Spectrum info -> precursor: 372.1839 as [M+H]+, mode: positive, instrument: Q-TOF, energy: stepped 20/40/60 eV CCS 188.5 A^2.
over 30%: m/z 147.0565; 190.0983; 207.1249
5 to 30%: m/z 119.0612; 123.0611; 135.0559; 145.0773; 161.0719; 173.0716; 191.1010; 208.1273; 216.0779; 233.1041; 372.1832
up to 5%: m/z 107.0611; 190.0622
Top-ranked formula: C19H22FN5O2
Top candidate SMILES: Cc1ccc(CNC(=O)N2CCN(c3ncccc3C(N)=O)CC2)cc1F
Name: 4-(3-carbamoylpyridin-2-yl)-N-[(3-fluoro-4-methylphenyl)methyl]piperazine-1-carboxamide
